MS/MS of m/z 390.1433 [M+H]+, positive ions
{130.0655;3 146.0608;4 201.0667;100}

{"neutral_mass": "389.1351", "formula": "C20H18F3N3O2", "precursor_ion": "C20H19F3N3O2+", "groups": "amide; benzene ring; pyrazole; trifluoromethyl", "smiles": "Cc1ccc(-n2[nH]c(C(=O)NC(Cc3ccccc3)C(F)(F)F)cc2=O)cc1", "name": "1-(4-methylphenyl)-5-oxo-N-(1,1,1-trifluoro-3-phenylpropan-2-yl)-2,5-dihydro-1H-pyrazole-3-carboxamide", "instrument": "Bruker timsTOF Pro 2", "collision_energy": "40 eV", "ccs": "192.8"}
